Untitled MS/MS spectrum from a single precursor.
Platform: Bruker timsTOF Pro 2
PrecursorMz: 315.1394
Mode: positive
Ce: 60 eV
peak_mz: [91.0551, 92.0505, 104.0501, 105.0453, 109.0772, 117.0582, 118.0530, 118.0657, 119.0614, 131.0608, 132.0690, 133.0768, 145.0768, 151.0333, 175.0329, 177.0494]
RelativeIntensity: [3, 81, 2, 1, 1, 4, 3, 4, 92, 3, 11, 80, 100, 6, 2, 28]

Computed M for [M+H]+: 315.1394 - 1.0073 = 314.1321
Elemental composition C15H18N6S (+2.4 ppm, RDBE 10), picked from 47 formulas within 10 ppm.
Explaining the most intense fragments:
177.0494 C9H9N2S+, loss of C6H10N4
145.0768 C9H9N2+, loss of C6H10N4S
133.0768 C8H9N2+, loss of C7H10N4S
132.0690 C8H8N2+, loss of C7H11N4S
131.0608 C8H7N2+, loss of C7H12N4S
119.0614 C7H7N2+, loss of C8H12N4S
118.0530 C7H6N2+, loss of C8H13N4S
Substructures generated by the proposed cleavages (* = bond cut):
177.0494 *SCc1cn2cccc(C)c2n1
145.0768 *Cc1cn2cccc(C)c2n1
133.0768 *c1cn2cccc(C)c2n1
132.0690 *c1cn2cccc(C)c2n1
Assigned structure Cc1cccn2cc(CSc3nnnn3C3CCCC3)nc12; molecular formula C15H18N6S.
